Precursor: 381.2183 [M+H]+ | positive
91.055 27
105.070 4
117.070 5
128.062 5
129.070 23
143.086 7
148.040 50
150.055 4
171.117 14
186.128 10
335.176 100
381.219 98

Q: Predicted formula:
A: C23H28N2O3
Q: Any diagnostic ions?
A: 91.055 = benzyl/tropylium
Q: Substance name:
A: ethyl 3,5-dimethyl-4-[(1R,3R,5S)-3-phenyl-8-azabicyclo[3.2.1]octane-8-carbonyl]-1H-pyrrole-2-carboxylate
Q: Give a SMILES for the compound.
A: CCOC(=O)c1[nH]c(C)c(C(=O)N2C3CCC2CC(c2ccccc2)C3)c1C
Q: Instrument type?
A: Bruker timsTOF Pro 2
Q: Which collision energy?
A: 20/40/60 eV combined
Q: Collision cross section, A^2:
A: 198.4
